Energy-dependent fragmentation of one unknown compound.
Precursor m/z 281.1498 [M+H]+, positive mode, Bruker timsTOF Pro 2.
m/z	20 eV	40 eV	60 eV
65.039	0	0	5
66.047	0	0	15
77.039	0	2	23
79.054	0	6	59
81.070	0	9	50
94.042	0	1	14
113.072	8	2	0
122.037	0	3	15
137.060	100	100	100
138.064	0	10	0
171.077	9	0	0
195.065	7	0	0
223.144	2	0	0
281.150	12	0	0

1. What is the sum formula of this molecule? C14H20N2O4
2. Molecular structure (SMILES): CCc1oc(C(=O)N2CCN(C(=O)CO)CC2)cc1C
